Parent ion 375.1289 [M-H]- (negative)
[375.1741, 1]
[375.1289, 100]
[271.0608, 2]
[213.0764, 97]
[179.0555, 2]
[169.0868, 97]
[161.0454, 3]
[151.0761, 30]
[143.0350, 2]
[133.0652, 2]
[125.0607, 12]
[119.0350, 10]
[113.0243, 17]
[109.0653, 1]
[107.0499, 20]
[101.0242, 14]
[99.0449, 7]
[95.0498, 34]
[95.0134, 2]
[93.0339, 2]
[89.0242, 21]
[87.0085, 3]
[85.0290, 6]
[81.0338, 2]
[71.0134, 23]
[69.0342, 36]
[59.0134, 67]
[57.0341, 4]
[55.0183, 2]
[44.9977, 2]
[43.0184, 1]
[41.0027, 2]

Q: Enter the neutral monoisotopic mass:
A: 376.1369
Q: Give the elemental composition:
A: C16H24O10
Q: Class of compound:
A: Terpene glycosides
Q: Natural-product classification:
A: Terpenoids > Monoterpenoids
Q: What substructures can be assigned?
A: carboxylic acid, alcohol, glycoside
Q: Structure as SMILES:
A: CC1C(O)CC2C(C(=O)O)=COC(OC3OC(CO)C(O)C(O)C3O)C21
Q: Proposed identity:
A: 8-Epiloganic acid
Q: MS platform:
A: Orbitrap ID-X
Q: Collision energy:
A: merged NCE 20/30/60
